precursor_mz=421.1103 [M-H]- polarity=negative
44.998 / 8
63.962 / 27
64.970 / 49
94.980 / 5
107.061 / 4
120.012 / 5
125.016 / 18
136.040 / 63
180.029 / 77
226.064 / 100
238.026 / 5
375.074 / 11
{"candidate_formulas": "C19H23ClN4O3S (-0.9 ppm), C22H24F2O2S2 (-2.4 ppm), C12H28ClN4O6PS (+4.8 ppm); 116 CHNOPSFCl formulas within 5 ppm", "formula": "C19H23ClN4O3S", "precursor_ion": "C19H22ClN4O3S-", "fragments": "107.061 C6H7N2-, 64.970 HO2S-, 63.962 O2S-", "groups": "amide; sulfonamide; benzene ring; pyridine; piperazine; aryl chloride", "smiles": "O=C(Cc1ccccc1Cl)NCCS(=O)(=O)N1CCN(c2ccccn2)CC1", "instrument": "Orbitrap ID-X", "collision_energy": "merged NCE 20/30/60"}
